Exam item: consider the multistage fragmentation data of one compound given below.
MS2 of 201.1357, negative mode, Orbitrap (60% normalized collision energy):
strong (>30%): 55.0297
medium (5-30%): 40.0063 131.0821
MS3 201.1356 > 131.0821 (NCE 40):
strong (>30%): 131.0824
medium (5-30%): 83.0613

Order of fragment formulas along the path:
C8H17N4O2- -(C3H6N2)-> C5H11N2O2-
What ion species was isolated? [M-H]-. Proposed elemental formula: C8H18N4O2. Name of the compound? Symmetric dimethylarginine. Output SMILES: CN=C(NC)NCCCC(N)C(=O)O.
